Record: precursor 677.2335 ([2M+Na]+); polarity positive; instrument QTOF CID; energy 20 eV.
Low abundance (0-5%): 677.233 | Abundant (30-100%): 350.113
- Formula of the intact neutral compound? C17H17N3O4
